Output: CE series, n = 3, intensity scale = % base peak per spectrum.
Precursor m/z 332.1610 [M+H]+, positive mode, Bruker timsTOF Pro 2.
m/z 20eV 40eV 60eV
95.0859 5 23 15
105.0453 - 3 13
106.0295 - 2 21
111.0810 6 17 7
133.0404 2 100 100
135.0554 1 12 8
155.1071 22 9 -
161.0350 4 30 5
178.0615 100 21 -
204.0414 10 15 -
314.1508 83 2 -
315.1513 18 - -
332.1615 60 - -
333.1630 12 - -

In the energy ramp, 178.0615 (C8H8N3O2+) starts as the base peak and 133.0404 (C7H5N2O+) ends as it.
fragments: 314.1508 C17H20N3O3+, 204.0414 C9H6N3O3+, 178.0615 C8H8N3O2+, 161.0350 C8H5N2O2+, 155.1071 C9H15O2+, 135.0554 C7H7N2O+, 133.0404 C7H5N2O+, 111.0810 C7H11O+
formula: C17H21N3O4
smiles: CCC1CC(CC(=O)Nc2ccc3oc(C(N)=O)nc3c2)CCO1
